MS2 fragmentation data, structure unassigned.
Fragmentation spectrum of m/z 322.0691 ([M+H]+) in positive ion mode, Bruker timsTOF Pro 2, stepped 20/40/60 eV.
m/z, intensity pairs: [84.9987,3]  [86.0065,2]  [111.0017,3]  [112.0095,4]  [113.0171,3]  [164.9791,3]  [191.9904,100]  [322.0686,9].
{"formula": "C14H15N3O2S2", "rdbe": "9", "smiles": "NS(=O)(=O)c1cnc(N2CC=C(c3ccccc3)CC2)s1"}
